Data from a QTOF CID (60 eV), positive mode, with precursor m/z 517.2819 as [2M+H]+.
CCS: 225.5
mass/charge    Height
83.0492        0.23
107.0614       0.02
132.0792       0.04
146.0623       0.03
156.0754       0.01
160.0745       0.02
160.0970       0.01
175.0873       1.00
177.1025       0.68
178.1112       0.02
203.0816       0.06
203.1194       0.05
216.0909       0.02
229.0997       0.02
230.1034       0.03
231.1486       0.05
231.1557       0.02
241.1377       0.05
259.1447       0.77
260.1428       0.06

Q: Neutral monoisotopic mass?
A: 258.1368
Q: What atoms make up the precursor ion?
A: C30H37N4O4+
Q: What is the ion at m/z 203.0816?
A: C11H11N2O2+
Q: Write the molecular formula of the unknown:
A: C15H18N2O2
Q: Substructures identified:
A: amide, lactam, benzene ring
Q: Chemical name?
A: 2-methyl-N-[4-(2-oxopyrrolidin-1-yl)phenyl]cyclopropane-1-carboxamide
Q: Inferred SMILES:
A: CC1CC1C(=O)Nc1ccc(N2CCCC2=O)cc1
